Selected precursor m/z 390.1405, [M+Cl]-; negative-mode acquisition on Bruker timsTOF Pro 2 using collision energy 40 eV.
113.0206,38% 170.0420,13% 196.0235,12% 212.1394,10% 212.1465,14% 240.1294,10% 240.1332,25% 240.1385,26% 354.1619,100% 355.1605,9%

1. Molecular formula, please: C17H23F2N3O3
2. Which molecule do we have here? 2-[(3,5-difluorophenyl)formamido]-N-{[4-(dimethylamino)oxan-4-yl]methyl}acetamide
3. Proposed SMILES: CN(C)C1(CNC(=O)CNC(=O)c2cc(F)cc(F)c2)CCOCC1
